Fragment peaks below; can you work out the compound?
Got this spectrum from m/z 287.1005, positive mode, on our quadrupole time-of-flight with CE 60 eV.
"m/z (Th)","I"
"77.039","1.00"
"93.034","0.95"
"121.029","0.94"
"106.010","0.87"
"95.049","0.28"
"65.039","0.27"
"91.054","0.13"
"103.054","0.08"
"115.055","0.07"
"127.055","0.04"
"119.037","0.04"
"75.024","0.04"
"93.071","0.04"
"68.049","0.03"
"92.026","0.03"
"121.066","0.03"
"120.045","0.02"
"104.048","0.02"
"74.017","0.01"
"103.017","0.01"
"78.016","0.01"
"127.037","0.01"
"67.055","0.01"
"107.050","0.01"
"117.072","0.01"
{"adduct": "[M+H]+", "formula": "C13H13F3N2O2", "groups": "amide, nitrile, benzene ring, trifluoromethyl", "smiles": "N#CCCCOc1ccc(C(=O)NCC(F)(F)F)cc1"}
